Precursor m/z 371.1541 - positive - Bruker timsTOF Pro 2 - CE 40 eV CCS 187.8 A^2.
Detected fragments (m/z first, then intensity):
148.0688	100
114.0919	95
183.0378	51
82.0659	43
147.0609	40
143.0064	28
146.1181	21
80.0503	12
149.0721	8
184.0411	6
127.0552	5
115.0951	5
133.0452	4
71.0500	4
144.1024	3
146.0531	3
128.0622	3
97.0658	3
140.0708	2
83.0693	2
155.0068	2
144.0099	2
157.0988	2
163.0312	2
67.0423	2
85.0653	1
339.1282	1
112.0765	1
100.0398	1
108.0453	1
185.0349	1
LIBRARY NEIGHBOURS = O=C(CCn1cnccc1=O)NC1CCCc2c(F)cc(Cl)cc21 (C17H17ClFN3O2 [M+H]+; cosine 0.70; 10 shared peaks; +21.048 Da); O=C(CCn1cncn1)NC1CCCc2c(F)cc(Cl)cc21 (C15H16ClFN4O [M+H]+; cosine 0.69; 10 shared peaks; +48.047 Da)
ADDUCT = [M+H]+
FORMULA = C18H24ClFN2O3
PRECURSOR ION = C18H25ClFN2O3+
FRAGMENTS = 183.0378 C10H9ClF+, 148.0688 C10H9F+, 147.0609 C10H8F+, 114.0919 C6H12NO+, 82.0659 C5H8N+
GROUPS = methoxy, urea, benzene ring, pyrrolidine, aryl fluoride, aryl chloride
SMILES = COCC1CC(OC)CN1C(=O)NC(c1ccc(F)c(Cl)c1)C1CC1
